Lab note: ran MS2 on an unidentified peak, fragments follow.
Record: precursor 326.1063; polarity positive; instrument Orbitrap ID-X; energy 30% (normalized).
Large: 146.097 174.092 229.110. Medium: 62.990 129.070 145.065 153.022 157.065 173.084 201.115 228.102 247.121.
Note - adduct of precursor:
[M+H]+
The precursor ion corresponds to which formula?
C15H20NO5S+
Interpreted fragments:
229.110 C14H15NO2+, 174.092 C11H12NO+, 146.097 C10H12N+
Give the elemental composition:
C15H19NO5S
What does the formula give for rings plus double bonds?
7
Which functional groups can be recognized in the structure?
carboxylic acid; amide; sulfone; benzene ring; pyrrolidine
Annotated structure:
CC(C(=O)N1CC(C(=O)O)C(c2ccccc2)C1)S(C)(=O)=O
